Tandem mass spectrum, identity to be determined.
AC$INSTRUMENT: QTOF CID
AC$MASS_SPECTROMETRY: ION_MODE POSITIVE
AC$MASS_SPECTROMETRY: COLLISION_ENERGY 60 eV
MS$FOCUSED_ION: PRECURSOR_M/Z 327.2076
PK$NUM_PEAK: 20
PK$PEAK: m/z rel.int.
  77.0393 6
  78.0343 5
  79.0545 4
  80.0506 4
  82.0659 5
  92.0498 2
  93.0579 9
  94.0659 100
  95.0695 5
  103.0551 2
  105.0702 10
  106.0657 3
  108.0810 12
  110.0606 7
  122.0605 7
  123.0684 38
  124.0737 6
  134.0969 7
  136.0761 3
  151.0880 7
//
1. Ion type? [M+H]+
2. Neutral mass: 326.1994
3. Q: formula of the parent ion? C20H27N2O2+
4. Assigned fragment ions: 123.0684 C7H9NO+; 108.0810 C7H10N+; 94.0659 C6H8N+
5. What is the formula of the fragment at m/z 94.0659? C6H8N+
6. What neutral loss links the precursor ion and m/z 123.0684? C13H18NO
7. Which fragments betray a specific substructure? 77.0393 = phenyl
8. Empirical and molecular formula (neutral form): C20H26N2O2
9. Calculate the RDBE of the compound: 9
10. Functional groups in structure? tertiary amine, benzene ring, pyridine, piperidine
11. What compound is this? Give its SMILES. Cn1ccc(CN2CCC(OCCc3ccccc3)CC2)cc1=O
